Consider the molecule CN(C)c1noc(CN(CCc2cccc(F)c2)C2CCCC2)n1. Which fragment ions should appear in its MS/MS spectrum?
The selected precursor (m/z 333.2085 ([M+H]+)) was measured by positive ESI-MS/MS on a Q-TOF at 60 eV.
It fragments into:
69.0700 <3>
77.0386 <14>
103.0544 <85>
117.0576 <3>
123.0608 <100>
152.0875 <5>
CCS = 176.0
